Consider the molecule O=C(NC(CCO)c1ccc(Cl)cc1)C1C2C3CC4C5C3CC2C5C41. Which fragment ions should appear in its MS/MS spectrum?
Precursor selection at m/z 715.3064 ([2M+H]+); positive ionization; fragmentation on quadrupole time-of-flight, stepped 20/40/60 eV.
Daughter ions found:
125.0166 5
139.0306 5
145.1024 8
151.0314 16
169.0425 11
190.1235 52
358.1570 100
